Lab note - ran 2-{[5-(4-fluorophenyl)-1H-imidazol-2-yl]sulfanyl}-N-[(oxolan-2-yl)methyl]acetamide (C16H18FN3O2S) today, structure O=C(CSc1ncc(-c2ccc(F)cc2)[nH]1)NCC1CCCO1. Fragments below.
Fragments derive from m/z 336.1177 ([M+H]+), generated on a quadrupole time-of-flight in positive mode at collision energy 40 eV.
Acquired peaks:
MZ | Intensity
----- | -----
85.0655 | 0.04
102.0919 | 0.02
135.0482 | 0.52
163.0671 | 0.08
166.0124 | 0.08
193.0236 | 1.00
207.0391 | 0.32
235.0341 | 0.24
